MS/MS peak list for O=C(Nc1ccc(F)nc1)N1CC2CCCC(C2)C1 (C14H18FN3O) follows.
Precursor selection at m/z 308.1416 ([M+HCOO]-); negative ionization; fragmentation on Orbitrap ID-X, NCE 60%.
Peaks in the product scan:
41.9981:9 "CNO-"; 44.9977:32; 65.9980:9 "C3NO-"; 89.0140:4 "C5HN2-"; 109.0202:3 "C5H2FN2-"; 111.0360:65 "C5H4FN2-"; 117.0091:2 "C6HN2O-"; 137.0152:100 "C6H2FN2O-"; 262.1361:31 "C14H17FN3O-".
